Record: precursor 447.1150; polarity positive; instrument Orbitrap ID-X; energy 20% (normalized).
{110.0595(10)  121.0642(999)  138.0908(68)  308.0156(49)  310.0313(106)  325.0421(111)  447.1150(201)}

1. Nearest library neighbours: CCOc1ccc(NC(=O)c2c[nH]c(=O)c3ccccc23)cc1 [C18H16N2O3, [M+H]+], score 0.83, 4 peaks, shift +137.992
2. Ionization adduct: [M+H]+
3. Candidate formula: C20H22N4O4S2
4. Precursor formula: C20H23N4O4S2+
5. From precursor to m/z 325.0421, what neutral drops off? C8H10O
6. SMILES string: COc1cccc(CNC(=O)C2CCCN(S(=O)(=O)c3cccc4nsnc34)C2)c1
